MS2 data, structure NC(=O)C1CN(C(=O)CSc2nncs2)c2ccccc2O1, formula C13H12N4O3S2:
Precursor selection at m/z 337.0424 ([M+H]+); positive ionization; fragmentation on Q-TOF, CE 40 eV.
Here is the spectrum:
118.062/0.02 118.066/0.04 120.045/0.02 130.973/0.49 134.061/0.09 146.062/0.05 158.969/1.00 162.059/0.04 174.052/0.03 191.076/0.02 191.080/0.03 217.054/0.03
